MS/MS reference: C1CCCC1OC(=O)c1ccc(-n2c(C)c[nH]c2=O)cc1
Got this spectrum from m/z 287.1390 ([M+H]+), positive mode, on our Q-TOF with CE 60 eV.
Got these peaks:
LARGE (30-100%): 117.0577,130.0658
MEDIUM (5-30%): 77.0394 [C6H5+],90.0468 [C7H6+],103.0548 [C8H7+],104.0506,132.0773,145.0765 [C9H9N2+]
CCS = 177.5
